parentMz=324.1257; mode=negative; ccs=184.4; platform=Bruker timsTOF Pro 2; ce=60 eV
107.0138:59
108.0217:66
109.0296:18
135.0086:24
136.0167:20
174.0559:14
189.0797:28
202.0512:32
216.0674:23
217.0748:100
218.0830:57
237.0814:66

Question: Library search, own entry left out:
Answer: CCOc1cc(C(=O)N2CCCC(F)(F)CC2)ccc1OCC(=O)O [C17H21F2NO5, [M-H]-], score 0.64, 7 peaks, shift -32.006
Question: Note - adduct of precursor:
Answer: [M-H]-
Question: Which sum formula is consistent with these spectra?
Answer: C16H20FNO5
Question: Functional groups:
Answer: carboxylic acid, amide, benzene ring, pyrrolidine
Question: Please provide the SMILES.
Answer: CCOc1cc(C(=O)N2CC(C)C(F)C2)ccc1OCC(=O)O
